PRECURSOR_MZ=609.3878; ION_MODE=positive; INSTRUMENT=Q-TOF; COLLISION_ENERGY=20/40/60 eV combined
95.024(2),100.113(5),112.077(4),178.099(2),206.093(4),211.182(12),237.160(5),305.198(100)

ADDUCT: [2M+H]+
NEUTRAL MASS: 304.1899
FORMULA: C16H24N4O2
FRAGMENTS: 305.198 C16H25N4O2+, 211.182 C12H23N2O+, 100.113 C6H14N+
RDBE: 7
SMILES: CC1CCN(C(=O)C2CCN(C(=O)c3cn[nH]c3)CC2)CC1
NAME: 4-methyl-1-[1-(1H-pyrazole-4-carbonyl)piperidine-4-carbonyl]piperidine
